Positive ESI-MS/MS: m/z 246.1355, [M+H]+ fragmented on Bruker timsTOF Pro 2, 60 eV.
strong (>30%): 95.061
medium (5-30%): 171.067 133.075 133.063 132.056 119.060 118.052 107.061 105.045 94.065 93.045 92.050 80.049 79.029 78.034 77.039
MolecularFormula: C12H15N5O
Annotated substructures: pyrazole
Putative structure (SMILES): Cn1cc(C2OCCC2Nc2cnccn2)cn1
